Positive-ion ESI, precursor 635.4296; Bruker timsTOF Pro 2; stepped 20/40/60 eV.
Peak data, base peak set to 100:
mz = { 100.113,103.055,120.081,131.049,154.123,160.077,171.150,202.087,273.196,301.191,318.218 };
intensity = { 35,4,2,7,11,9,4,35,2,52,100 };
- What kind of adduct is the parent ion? [2M+H]+
- Anyone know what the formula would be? C18H27N3O2
- Formula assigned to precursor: C36H55N6O4+
- Product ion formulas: 318.218 C18H28N3O2+; 301.191 C18H25N2O2+; 202.087 C12H12NO2+; 160.077 C10H10NO+; 154.123 C9H16NO+; 131.049 C9H7O+; 103.055 C8H7+; 100.113 C6H14N+
- RDBE: 7
- Substructures: amide, primary amine, benzene ring, piperidine
- Best-matching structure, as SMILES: CC1CCCN(C(=O)CCNC(=O)C(C)(N)c2ccccc2)C1
